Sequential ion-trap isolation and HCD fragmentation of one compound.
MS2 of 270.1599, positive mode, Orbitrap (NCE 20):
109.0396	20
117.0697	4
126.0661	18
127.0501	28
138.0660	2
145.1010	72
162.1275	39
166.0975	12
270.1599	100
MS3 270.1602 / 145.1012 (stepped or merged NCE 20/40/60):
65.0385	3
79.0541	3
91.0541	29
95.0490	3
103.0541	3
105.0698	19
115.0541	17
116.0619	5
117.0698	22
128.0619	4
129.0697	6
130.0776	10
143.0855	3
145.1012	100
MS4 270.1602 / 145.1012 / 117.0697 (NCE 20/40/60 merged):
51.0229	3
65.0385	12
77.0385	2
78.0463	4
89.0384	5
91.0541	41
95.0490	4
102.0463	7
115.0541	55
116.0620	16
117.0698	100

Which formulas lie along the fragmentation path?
C16H20N3O+, minus C5H7N3O gives C11H13+, minus C2H4 gives C9H9+
{"adduct": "[M+H]+", "formula": "C16H19N3O", "smiles": "CCC1Cc2ccccc2CN1C(=O)c1cc(C)[nH]n1"}
